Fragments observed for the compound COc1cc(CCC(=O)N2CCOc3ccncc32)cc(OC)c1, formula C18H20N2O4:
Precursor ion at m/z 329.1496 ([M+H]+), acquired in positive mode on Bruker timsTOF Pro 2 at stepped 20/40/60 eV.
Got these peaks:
>30%: 329.1500,137.0719 | 5-30%: 193.0866,165.0919,151.0762,70.0292
Collision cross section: 173.4
